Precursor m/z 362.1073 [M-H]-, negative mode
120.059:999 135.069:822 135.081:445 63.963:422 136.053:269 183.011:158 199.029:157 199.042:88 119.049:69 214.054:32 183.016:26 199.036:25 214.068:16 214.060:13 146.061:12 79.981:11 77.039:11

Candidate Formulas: C18H21NO5S (+1.5 ppm), C10H21Cl2F2N7O (-1.9 ppm), C8H23Cl2N9OS (+6.2 ppm); 95 CHNOPSFCl formulas within 10 ppm
Formula: C18H21NO5S
Name: (2S)-2-(4-methoxy-2,3-dimethylbenzenesulfonamido)-3-phenylpropanoic acid
Smiles: COc1ccc(S(=O)(=O)NC(Cc2ccccc2)C(=O)O)c(C)c1C
Instrument: Bruker timsTOF Pro 2
Collision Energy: 60 eV
Ccs: 186.2
